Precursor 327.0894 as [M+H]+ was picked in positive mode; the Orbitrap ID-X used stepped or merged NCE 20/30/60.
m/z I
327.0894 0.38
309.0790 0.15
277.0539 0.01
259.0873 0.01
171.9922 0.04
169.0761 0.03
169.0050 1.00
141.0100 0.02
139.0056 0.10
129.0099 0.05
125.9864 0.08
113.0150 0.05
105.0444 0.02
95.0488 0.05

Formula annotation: C18H15ClN2O2
Deduced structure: c12cccc(NC(=O)c3cc(Cl)ccc3OC)c1nc(C)cc2
